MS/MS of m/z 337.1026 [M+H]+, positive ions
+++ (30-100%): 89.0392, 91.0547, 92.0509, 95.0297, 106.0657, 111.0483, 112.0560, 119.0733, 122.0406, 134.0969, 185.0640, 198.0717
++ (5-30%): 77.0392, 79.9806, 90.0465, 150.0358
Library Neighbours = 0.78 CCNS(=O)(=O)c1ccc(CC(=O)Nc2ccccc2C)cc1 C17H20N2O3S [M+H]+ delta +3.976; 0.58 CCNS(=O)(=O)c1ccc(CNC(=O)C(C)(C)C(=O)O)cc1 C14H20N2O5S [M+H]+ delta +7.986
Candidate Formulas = C16H17FN2O3S (+2.8 ppm), C8H22ClN4O6P (-3.6 ppm), C27H12 (+4.2 ppm), C9H17F4N4O3P (-6.3 ppm), C13H18F6OS (-8.7 ppm); 93 CHNOPSFCl formulas within 10 ppm
Formula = C16H17FN2O3S
Fragments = 112.0560 C6H7FN+; 106.0657 C7H8N+; 95.0297 C6H4F+
Name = 2-[4-(ethylsulfamoyl)phenyl]-N-(3-fluorophenyl)acetamide
Smiles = CCNS(=O)(=O)c1ccc(CC(=O)Nc2cccc(F)c2)cc1
Instrument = Bruker timsTOF Pro 2
Collision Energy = 60 eV
Ccs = 186.4
